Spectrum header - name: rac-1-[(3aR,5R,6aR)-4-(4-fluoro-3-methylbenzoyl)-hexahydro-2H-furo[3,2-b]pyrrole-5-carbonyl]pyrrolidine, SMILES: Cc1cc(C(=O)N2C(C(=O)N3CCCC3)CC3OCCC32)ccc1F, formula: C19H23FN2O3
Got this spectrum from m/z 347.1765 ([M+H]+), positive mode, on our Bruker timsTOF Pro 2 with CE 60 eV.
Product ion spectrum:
83.0303 8
109.0456 72 C7H6F+
137.0405 100 C8H6FO+
